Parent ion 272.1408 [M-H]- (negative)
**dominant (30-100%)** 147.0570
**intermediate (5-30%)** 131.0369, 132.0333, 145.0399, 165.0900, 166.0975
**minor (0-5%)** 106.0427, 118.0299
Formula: C15H19N3O2
Precursor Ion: C15H18N3O2-
Fragments: 166.0975 C8H12N3O-, 147.0570 C8H7N2O-, 132.0333 C7H4N2O-, 106.0427 C5H4N3-
Smiles: Oc1cccc(CNc2nnc(C3CCCCC3)o2)c1
Name: 3-{[(5-cyclohexyl-1,3,4-oxadiazol-2-yl)amino]methyl}phenol
Instrument: Bruker timsTOF Pro 2
Collision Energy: 40 eV
Ccs: 177.0
